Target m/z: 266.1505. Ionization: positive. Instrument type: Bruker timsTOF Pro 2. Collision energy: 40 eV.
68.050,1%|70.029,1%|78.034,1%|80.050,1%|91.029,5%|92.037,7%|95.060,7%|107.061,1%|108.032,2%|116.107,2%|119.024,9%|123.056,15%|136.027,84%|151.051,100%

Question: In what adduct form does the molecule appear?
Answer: [M+H]+
Question: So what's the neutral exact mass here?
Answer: 265.1426
Question: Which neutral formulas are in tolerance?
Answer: C10H20FN3O4 (-2.1 ppm), C13H19N3O3 (+2.2 ppm), C11H24NO4P (-4.0 ppm); 10 CHNOPSFCl formulas within 10 ppm
Question: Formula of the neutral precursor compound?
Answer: C13H19N3O3
Question: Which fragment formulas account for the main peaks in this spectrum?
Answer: 151.051 C7H7N2O2+, 136.027 C6H4N2O2+, 123.056 C6H7N2O+
Question: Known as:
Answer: 2-ethyl-N-(2-methoxypyridin-3-yl)morpholine-4-carboxamide
Question: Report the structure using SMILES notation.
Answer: CCC1CN(C(=O)Nc2cccnc2OC)CCO1
